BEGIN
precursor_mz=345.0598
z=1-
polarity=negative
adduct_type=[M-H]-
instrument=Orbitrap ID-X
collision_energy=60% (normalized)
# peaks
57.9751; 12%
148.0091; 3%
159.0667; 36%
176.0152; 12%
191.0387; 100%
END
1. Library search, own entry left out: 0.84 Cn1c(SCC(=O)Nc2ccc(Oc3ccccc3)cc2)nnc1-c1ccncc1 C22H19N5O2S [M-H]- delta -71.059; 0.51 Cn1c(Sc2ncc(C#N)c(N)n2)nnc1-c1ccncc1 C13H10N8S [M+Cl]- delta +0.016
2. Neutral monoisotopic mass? 346.0671
3. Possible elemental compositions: C14H14N6OS2 (+0.1 ppm), C10H16F6O4S (-0.8 ppm), C9H17F2N4O4PS (-1.6 ppm); 59 CHNOPSFCl formulas within 5 ppm
4. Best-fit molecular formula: C14H14N6OS2
5. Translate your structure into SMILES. CC(=O)Nc1nc(CSc2nnc(-c3ccncc3)n2C)cs1
